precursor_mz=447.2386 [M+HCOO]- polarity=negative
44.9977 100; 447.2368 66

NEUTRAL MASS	402.2406
FORMULA	C24H34O5
PRECURSOR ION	C25H35O7-
CLASS	Steroid lactones
NP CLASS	Terpenoids / Steroids / Bufadienolides
NAME	Gamabufotalin
SMILES	CC12CCC(O)CC1CCC1C2C(O)CC2(C)C(c3ccc(=O)oc3)CCC12O
INSTRUMENT	Orbitrap ID-X
COLLISION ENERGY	NCE 15%
